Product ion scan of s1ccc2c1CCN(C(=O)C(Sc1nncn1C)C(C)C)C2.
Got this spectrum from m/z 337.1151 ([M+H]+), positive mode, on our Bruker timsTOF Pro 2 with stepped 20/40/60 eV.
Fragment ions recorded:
[
  198.0700[100] C8H12N3OS+
  166.0325[30] C8H8NOS+
  170.0750[24] C7H12N3S+
  148.0218[21] C8H6NS+
  116.0281[16] C3H6N3S+
  123.0266[13] C7H7S+
  151.0090[7]
  337.1157[7] C15H21N4OS2+
  111.0265[7] C6H7S+
  138.0376[7] C7H8NS+
  83.0497[5] C5H7O+
  222.0956[4] C12H16NOS+
]
